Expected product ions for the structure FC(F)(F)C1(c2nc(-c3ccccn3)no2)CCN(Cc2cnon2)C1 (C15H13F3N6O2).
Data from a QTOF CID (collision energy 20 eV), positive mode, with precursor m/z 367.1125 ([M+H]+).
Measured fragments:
s [> 30 %]: 297.0961 [C13H12F3N4O+] 367.1129 [C15H14F3N6O2+]
m [5–30 %]: 150.0529 [C6H7F3N+] 265.0899 [C12H11F2N4O+] 285.0961 [C12H12F3N4O+]
w [≤ 5 %]: 146.0355 256.0693 [C11H9F3N3O+]
CCS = 175.0
